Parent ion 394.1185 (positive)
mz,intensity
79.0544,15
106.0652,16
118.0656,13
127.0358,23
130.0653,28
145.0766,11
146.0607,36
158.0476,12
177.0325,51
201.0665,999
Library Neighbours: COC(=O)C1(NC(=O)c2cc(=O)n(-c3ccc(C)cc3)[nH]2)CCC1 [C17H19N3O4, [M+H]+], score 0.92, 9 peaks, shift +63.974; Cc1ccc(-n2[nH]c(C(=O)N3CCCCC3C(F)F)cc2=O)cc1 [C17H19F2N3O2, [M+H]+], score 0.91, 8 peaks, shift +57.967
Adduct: [M+H]+
Formula: C19H15F4N3O2
Fragments: 201.0665 C11H9N2O2+; 177.0325 C8H5F4+
Rdbe: 12
Smiles: Cc1ccc(-n2[nH]c(C(=O)NC(c3ccc(F)cc3)C(F)(F)F)cc2=O)cc1
Instrument: Bruker timsTOF Pro 2
Collision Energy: 40 eV
Ccs: 197.1
